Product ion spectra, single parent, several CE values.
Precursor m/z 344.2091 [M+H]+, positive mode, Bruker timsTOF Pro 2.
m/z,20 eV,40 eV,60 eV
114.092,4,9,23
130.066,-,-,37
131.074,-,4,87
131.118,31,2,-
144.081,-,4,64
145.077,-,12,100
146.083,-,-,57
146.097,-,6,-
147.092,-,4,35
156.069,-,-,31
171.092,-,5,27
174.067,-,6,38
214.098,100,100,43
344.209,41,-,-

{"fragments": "214.098 C12H12N3O+, 171.092 C11H11N2+, 156.069 C10H8N2+, 131.118 C6H15N2O+, 114.092 C6H12NO+", "formula": "C18H25N5O2", "smiles": "Cc1ccc(-n2nc(NC(=O)NCCN3CCOCC3)cc2C)cc1"}
